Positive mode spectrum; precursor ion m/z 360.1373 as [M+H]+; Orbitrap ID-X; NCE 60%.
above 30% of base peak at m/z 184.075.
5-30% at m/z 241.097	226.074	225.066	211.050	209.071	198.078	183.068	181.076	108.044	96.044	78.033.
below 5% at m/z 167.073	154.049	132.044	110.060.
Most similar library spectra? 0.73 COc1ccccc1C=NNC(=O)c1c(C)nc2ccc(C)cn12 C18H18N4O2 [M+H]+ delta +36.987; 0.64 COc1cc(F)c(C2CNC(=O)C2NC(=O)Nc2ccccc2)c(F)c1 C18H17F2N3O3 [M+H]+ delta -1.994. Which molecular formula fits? C18H21N3O3S. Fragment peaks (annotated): 226.074 C13H10N2O2+, 225.066 C13H9N2O2+, 108.044 C6H6NO+. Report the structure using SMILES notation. COc1cccnc1C(=O)Nc1cccc(CN=S2(=O)CCCC2)c1.
